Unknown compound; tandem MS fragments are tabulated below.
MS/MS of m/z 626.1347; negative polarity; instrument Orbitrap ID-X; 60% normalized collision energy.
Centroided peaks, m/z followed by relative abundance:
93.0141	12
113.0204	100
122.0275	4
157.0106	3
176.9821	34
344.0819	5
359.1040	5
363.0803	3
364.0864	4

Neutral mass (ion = [M-H]-): 626.1347 + 1.0073 = 627.1420 Da.
Formula: C29H27F2N5O5S2, -0.3 ppm, RDBE 18 (one of 484 candidates at 5 ppm).
My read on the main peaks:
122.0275 C3H8NO2S-, loss of C26H18F2N4O3S
93.0141 C6H2F-, loss of C23H24FN5O5S2
Hence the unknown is c1(OC)ncc(-c2ccc3nccc(C#CCN4CCN(S(C)(=O)=O)CC4)c3c2)cc1NS(=O)(=O)c1ccc(F)cc1F, corresponding to C29H27F2N5O5S2.
